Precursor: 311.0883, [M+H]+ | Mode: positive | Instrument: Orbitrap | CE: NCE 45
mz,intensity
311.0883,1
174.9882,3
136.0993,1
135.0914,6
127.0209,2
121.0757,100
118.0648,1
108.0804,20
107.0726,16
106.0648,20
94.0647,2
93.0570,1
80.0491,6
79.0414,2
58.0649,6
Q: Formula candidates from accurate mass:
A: C14H18N2O2S2 (+0.2 ppm), C12H12F2N6S (-0.6 ppm), C9H11ClN10O (+1.4 ppm), C13H20ClFO3S (+1.5 ppm), C11H19O8P (-2.4 ppm); 30 CHNOPSFCl formulas within 5 ppm
Q: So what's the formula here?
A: C14H18N2O2S2
Q: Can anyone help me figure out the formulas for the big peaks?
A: 121.0757 C7H9N2+, 108.0804 C7H10N+, 107.0726 C7H9N+, 106.0648 C7H8N+, 58.0649 C3H8N+
Q: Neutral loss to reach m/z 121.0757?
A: C7H10O2S2
Q: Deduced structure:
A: N(C)(C(C)c1cccnc1)S(=O)(=O)c1cc(C)c(C)s1
